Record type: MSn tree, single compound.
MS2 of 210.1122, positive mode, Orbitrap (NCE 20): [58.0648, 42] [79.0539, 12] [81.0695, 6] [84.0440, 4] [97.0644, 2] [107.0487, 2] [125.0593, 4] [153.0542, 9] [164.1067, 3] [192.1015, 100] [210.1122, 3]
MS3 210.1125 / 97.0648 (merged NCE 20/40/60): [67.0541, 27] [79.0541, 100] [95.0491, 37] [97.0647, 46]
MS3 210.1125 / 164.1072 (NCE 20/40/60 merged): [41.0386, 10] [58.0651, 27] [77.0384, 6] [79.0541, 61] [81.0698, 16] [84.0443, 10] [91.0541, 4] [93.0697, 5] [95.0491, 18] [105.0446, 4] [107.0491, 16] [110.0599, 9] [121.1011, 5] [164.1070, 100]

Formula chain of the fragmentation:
C11H16NO3+, minus C5H7NO2 gives C6H9O+
C11H16NO3+, minus CH2O2 gives C10H14NO+
Adduct	[M+H]+
Formula	C11H15NO3
Smiles	O=C(O)C1CC=CCC1C(=O)NC1CC1
Name	6-(cyclopropylcarbamoyl)cyclohex-3-ene-1-carboxylic Acid
